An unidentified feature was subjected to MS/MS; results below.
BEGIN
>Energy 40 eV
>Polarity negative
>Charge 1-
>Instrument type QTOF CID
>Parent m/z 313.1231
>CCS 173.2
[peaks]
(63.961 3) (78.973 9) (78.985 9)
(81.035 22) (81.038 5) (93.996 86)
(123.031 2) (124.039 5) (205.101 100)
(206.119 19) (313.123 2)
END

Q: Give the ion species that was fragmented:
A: [M-H]-
Q: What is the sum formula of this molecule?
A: C14H22N2O4S
Q: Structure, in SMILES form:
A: Cc1occc1C(=O)N1CCCCC1CCNS(C)(=O)=O
